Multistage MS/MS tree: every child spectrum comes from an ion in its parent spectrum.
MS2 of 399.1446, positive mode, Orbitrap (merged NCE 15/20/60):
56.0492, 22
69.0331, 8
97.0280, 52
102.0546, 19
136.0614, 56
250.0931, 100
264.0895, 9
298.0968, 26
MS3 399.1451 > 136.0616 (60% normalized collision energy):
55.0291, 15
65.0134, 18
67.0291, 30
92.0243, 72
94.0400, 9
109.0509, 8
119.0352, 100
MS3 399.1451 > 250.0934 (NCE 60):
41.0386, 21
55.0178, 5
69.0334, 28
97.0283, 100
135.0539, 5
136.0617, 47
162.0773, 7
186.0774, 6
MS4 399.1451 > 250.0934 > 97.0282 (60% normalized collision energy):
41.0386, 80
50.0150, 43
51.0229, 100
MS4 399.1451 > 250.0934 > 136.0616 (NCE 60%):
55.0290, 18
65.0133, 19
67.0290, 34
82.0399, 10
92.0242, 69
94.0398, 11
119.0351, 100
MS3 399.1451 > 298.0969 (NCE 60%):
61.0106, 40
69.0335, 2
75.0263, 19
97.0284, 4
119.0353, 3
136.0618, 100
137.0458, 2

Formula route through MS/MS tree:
C15H23N6O5S+ -(C10H17NO5S)-> C5H6N5+
C15H23N6O5S+ -(C5H11NO2S)-> C10H12N5O3+ -(C5H7N5O)-> C5H5O2+
C15H23N6O5S+ -(C5H11NO2S)-> C10H12N5O3+ -(C5H6O3)-> C5H6N5+
C15H23N6O5S+ -(C4H7NO2)-> C11H16N5O3S+
What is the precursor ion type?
[M]+
Based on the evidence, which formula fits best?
C15H23N6O5S+
Biosynthetic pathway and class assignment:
Carbohydrates / Nucleosides
Structure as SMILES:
C[S+](CCC(N)C(=O)O)CC1OC(n2cnc3c(N)ncnc32)C(O)C1O
Compound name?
S-adenosyl-L-methionine
